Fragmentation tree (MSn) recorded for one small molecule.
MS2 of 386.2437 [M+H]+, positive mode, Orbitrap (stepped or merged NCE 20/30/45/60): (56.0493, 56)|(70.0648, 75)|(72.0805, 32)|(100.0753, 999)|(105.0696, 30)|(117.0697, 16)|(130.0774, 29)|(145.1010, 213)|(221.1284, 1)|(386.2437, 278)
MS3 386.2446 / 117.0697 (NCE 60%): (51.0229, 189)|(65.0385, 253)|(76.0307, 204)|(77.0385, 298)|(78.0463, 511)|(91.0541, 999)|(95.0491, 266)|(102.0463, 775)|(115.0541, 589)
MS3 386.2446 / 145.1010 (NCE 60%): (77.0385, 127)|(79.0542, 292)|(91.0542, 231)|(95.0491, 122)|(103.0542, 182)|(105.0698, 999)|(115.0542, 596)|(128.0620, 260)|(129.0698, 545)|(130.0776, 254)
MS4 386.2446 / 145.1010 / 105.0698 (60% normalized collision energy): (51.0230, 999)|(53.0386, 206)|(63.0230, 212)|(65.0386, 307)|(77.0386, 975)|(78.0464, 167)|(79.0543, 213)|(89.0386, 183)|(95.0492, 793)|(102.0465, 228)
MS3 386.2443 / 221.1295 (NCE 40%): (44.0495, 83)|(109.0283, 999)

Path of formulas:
C22H32N3O3+, minus C13H23N3O3 gives C9H9+
C22H32N3O3+, minus C11H19N3O3 gives C11H13+, minus C3H4 gives C8H9+
C22H32N3O3+, minus C10H15NO gives C12H17N2O2+
Formula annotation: C22H31N3O3
SMILES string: Cc1cc(C)cc(C2(C(=O)N3CCN(C(=O)CN4CCOCC4)CC3)CC2)c1
